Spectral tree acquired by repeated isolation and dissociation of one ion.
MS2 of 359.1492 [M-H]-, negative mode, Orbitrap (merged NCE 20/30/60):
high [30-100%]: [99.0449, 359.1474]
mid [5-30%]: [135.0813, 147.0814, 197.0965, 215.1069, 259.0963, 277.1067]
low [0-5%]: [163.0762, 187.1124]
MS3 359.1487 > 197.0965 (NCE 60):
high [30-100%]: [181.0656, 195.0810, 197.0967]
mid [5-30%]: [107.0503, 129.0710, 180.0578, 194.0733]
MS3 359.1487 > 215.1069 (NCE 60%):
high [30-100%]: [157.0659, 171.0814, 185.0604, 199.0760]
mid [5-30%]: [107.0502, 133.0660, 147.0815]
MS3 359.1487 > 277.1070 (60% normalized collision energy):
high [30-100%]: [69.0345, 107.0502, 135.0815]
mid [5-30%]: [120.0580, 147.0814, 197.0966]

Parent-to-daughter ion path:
C20H23O6- -(C6H10O5)-> C14H13O-
C20H23O6- -(C6H8O4)-> C14H15O2-
C20H23O6- -(C5H6O)-> C15H17O5-
FORMULA: C20H24O6
SMILES: C=C1C(=O)OC2CC(C)=CC(=O)C=C(C)C(OC(=O)C(C)=CC)C(O)C12
